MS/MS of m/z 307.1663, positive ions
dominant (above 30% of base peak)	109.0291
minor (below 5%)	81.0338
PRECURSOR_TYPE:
[M+H]+
Exact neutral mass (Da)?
306.1580
Formulas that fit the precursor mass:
C16H22N2O4 (+3.5 ppm), C11H22F4N2O3 (+7.7 ppm), C21H22O2 (-9.7 ppm); 26 CHNOPSFCl formulas within 10 ppm
What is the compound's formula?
C16H22N2O4
Assigned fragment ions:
109.0291 C6H5O2+
Substructure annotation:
amide, piperidine, furan
Give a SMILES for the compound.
Cc1occc1C(=O)N1CCC(C2OCCC2C(N)=O)CC1
Can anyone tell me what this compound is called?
(2R,3S)-2-[1-(2-methylfuran-3-carbonyl)piperidin-4-yl]oxolane-3-carboxamide
MS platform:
Bruker timsTOF Pro 2
Energy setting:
60 eV
Collision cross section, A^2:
167.2
